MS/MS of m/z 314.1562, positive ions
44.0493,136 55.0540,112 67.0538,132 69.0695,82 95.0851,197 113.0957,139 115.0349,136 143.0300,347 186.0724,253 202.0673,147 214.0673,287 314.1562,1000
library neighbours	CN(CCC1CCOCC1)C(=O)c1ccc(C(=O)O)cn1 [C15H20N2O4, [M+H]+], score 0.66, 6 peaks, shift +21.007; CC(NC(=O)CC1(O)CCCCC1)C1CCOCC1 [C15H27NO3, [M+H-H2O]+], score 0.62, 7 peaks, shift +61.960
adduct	[M+H]+
neutral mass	313.1489
formula	C16H21F2NO3
smiles	CN(CC1(C)CCOCC1)C(=O)COc1ccc(F)c(F)c1
instrument	Orbitrap ID-X
collision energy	stepped or merged NCE 20/30/60
